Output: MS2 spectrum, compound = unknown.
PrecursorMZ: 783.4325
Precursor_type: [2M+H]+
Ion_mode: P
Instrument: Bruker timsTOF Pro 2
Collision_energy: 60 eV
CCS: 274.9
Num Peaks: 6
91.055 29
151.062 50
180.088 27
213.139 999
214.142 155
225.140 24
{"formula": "C21H25N7O", "smiles": "CC1(C)CN(C(=O)c2nc3n(n2)CCCN3)C1c1nccn1Cc1ccccc1"}
